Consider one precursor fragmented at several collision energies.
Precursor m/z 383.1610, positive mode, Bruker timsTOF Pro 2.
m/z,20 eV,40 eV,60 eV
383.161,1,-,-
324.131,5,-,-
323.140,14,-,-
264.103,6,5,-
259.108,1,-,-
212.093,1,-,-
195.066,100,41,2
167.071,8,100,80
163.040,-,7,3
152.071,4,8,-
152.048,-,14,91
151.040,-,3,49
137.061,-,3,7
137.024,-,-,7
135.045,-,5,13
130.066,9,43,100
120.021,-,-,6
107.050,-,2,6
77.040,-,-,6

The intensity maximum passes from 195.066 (C10H11O4+) at low energy to 130.066 (C9H8N+) at high energy.
Question: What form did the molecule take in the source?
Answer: [M+H]+
Question: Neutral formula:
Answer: C21H22N2O5
Question: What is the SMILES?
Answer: COC(=O)C(NC(=O)CCc1c[nH]c2ccccc12)c1ccc(OC)c(O)c1
